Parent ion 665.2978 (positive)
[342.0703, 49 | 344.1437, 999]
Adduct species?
[2M+Na]+
Give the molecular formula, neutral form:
C18H21F2NO2
Formula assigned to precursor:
C36H42F4N2NaO4+
MS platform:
Bruker timsTOF Pro 2
Which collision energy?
40 eV
Collision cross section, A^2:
258.6
